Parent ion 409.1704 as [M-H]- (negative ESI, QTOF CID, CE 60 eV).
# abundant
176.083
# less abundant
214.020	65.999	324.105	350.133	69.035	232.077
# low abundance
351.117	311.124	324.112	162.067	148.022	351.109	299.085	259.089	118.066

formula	C22H26N4O2S
smiles	c1(NC(=O)C(C)(C)C)ccc(-c2csc(-c3c(CC)c(CC)n[nH]c3=O)n2)cc1
